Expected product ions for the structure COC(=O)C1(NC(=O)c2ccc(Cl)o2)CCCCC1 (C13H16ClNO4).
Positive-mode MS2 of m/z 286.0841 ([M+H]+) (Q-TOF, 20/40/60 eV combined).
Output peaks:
mass/charge  abundance  annotation
72.9848  6  C3H2Cl+
81.0706  4  C6H9+
100.9794  3  C4H2ClO+
128.9748  87  C5H2ClO2+
146.0012  9  C5H5ClNO2+
226.0644  100  C11H13ClNO2+
254.0596  2  C12H13ClNO3+
